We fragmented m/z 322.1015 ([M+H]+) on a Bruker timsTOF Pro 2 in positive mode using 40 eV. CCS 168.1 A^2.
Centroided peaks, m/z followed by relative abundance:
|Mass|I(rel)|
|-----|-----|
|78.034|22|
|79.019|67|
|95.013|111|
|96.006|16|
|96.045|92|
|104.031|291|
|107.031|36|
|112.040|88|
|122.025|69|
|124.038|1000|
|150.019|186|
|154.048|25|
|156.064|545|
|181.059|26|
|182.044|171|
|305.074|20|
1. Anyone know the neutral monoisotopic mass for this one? 321.0936
2. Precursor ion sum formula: C12H15F3N3O4+
3. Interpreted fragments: 156.064 C5H9F3NO+, 124.038 C6H6NO2+, 104.031 C4H4F2N+
4. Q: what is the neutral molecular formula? C12H14F3N3O4
5. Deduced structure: COC1(C(F)(F)F)CN(C(=O)NCc2ccc(C(N)=O)o2)C1
